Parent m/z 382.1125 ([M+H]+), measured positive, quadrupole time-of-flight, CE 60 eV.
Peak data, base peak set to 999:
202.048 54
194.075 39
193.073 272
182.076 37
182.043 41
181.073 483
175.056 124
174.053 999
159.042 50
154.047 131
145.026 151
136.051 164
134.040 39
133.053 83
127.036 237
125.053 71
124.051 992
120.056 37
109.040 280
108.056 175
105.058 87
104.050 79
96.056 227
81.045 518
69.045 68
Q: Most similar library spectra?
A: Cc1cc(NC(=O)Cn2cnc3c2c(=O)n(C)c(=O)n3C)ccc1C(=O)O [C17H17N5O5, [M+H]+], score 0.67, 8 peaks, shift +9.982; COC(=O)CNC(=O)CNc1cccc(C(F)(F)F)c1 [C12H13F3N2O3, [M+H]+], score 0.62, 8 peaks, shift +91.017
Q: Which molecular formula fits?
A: C16H14F3N5O3
Q: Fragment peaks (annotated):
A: 193.073 C8H9N4O2+; 181.073 C7H9N4O2+; 174.053 C8H7F3N+
Q: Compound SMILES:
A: Cn1c(=O)c2c(ncn2CC(=O)Nc2ccc(C(F)(F)F)cc2)n(C)c1=O
Q: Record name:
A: 2-(1,3-dimethyl-2,6-dioxo-2,3,6,7-tetrahydro-1H-purin-7-yl)-N-[4-(trifluoromethyl)phenyl]acetamide
